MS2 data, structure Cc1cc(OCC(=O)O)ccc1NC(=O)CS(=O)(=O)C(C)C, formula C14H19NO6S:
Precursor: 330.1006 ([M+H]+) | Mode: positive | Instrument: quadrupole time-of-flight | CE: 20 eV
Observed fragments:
| m/z | rel. int. | ion |
|---|---|---|
| 330.101 | 48 | C14H20NO6S+ |
| 312.091 | 31 | C14H18NO5S+ |
| 288.054 | 13 | C11H14NO6S+ |
| 284.096 | 13 | C13H18NO4S+ |
| 270.044 | 31 | C11H12NO5S+ |
| 224.092 | 56 | C11H14NO4+ |
| 223.084 | 100 | C11H13NO4+ |
| 205.074 | 17 | C11H11NO3+ |
| 182.082 | 71 | C9H12NO3+ |
| 180.066 | 13 | C9H10NO3+ |
| 164.071 | 12 | C9H10NO2+ |
| 136.076 | 17 | C8H10NO+ |
CCS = 179.1
